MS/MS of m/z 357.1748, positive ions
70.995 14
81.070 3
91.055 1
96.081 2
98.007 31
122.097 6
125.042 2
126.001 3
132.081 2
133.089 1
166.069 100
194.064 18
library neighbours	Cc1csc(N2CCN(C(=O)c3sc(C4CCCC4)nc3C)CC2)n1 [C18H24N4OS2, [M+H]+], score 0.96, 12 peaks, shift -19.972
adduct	[M+H]+
formula	C19H24N4OS
precursor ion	C19H25N4OS+
fragments	194.064 C10H12NOS+; 166.069 C9H12NS+; 126.001 C5H4NOS+; 98.007 C4H4NS+
rdbe	10
smiles	Cc1nc(C2CCCC2)sc1C(=O)N1CCN(c2ccccn2)CC1
name	1-(2-cyclopentyl-4-methyl-1,3-thiazole-5-carbonyl)-4-(pyridin-2-yl)piperazine
instrument	Bruker timsTOF Pro 2
collision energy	60 eV
ccs	187.5
